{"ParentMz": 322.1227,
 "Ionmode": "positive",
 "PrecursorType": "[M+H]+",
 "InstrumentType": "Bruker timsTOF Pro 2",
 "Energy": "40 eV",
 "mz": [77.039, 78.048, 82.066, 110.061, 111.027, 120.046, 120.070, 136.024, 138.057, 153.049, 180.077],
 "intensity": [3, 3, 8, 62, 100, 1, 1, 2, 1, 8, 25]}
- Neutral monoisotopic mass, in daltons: 321.1147
- Fragmentation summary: 180.077 C8H10N3O2+, 153.049 C7H9N2S+, 111.027 C6H7S+, 110.061 C6H8NO+, 82.066 C5H8N+
- Formula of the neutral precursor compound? C15H19N3O3S
- Elucidated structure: COCCN1CC(c2nc(Cc3ccc(C)s3)no2)CC1=O
